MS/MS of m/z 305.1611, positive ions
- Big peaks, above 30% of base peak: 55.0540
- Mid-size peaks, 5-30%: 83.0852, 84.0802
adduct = [M+H]+
formula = C15H20N4O3
precursor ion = C15H21N4O3+
fragments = 84.0802 C5H10N+; 83.0852 C6H11+; 55.0540 C4H7+
smiles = CC1CCN(C(=O)C(=O)N2CCc3c(nc[nH]c3=O)C2)CC1
instrument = Orbitrap ID-X
collision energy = 60% (normalized)
